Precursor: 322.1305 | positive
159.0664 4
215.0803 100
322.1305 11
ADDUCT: [M+H]+
FORMULA: C17H15N5O2
PRECURSOR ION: C17H16N5O2+
GROUPS: benzene ring
SMILES: Cc1ccccc1OCc1nc(-c2ccc3nnn(C)c3c2)no1
INSTRUMENT: Orbitrap ID-X
COLLISION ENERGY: 30% (normalized)
